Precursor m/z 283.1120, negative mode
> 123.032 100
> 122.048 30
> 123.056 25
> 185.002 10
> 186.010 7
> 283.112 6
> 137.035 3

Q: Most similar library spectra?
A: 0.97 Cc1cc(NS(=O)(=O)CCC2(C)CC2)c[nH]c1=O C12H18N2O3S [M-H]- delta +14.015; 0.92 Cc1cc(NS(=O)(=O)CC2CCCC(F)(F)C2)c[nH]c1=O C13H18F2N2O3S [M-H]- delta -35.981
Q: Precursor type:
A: [M-H]-
Q: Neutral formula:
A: C13H20N2O3S
Q: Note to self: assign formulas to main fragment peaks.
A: 186.010 C6H6N2O3S-, 185.002 C6H5N2O3S-, 123.056 C6H7N2O-, 122.048 C6H6N2O-
Q: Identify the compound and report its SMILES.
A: Cc1cc(NS(=O)(=O)CCC2CCCC2)c[nH]c1=O
Q: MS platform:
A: Bruker timsTOF Pro 2
Q: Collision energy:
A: 40 eV
Q: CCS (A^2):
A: 170.4
